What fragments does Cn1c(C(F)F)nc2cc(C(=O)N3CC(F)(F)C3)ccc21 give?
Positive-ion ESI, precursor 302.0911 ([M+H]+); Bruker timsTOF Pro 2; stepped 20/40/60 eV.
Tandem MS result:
Tall (above 30% of base peak): [182.066, 238.080, 302.092]
Medium (5-30%): [132.069, 162.059, 181.058, 190.054]
Short (below 5%): [131.061]
CCS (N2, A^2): 166.4
